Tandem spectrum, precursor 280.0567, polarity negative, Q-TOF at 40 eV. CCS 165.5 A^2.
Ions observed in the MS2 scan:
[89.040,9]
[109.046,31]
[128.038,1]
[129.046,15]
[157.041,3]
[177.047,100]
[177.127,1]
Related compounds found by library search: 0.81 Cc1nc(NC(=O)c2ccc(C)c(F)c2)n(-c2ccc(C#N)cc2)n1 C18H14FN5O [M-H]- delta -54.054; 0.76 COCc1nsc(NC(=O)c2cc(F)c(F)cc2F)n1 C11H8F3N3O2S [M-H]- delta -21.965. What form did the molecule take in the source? [M-H]-. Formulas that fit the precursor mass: C12H12FN3O2S (+2.0 ppm), C9H11ClF3N5 (-5.4 ppm), C12H15N3OS2 (-6.0 ppm), C13H13FNO3P (+8.1 ppm), C5H12F4N5O2P (-8.9 ppm); 38 CHNOPSFCl formulas within 10 ppm. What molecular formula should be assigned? C12H12FN3O2S. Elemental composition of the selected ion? C12H11FN3O2S-. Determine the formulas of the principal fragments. 109.046 C7H6F-. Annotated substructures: amide, methoxy, benzene ring, aryl fluoride. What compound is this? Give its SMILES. COCc1nsc(NC(=O)c2cc(C)ccc2F)n1. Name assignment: 2-fluoro-N-[3-(methoxymethyl)-1,2,4-thiadiazol-5-yl]-5-methylbenzamide.
